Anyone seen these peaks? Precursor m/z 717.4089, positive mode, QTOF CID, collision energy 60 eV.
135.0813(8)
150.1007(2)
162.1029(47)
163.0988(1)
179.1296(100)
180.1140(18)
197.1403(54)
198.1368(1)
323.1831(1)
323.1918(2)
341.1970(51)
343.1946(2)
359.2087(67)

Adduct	[2M+H]+
Formula	C19H26N4O3
Fragments	359.2087 C19H27N4O3+, 341.1970 C19H25N4O2+, 197.1403 C9H17N4O+, 180.1140 C9H14N3O+, 179.1296 C9H15N4+, 162.1029 C9H12N3+, 135.0813 C9H11O+
Groups	amide; alcohol; methoxy; benzene ring
Smiles	COc1cc(CC(=O)NCC2CC(c3nncn3C)CC2O)ccc1C
